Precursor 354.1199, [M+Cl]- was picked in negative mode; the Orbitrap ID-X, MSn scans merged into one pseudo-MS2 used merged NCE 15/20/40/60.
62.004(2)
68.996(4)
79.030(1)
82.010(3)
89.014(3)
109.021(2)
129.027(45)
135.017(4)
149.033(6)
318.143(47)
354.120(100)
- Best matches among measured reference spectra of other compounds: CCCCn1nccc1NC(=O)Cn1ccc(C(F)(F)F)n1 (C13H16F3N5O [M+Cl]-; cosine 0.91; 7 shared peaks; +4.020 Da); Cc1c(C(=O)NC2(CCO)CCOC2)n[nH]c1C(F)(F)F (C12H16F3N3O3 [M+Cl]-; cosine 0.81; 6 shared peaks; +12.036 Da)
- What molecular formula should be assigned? C14H20F3N3O2
- Structure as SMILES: CC1(C)CC(NC(=O)Cn2ccc(C(F)(F)F)n2)C(C)(C)O1
